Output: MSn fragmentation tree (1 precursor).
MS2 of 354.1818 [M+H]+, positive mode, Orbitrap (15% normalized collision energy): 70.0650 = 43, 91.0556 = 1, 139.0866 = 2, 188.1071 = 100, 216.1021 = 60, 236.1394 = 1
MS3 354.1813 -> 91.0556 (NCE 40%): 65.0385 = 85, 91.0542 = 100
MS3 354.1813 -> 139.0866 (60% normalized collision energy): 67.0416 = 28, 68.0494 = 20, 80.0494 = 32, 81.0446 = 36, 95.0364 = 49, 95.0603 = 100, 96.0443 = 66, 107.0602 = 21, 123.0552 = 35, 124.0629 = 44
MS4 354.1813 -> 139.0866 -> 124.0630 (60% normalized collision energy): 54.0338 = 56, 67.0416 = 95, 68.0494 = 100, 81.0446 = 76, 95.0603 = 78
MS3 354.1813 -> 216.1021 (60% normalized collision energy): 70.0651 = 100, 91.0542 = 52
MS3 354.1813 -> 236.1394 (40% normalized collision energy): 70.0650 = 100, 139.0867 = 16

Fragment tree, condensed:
C20H24N3O3+ -(C13H13NO2)-> C7H11N2O+ -(CH3)-> C6H8N2O+
C20H24N3O3+ -(C7H10N2O)-> C13H14NO2+
C20H24N3O3+ -(C8H6O)-> C12H18N3O2+
FORMULA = C20H23N3O3
SMILES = COc1ccc(N(C)C(=O)C2CCCN2C(=O)Cc2ccccc2)cn1
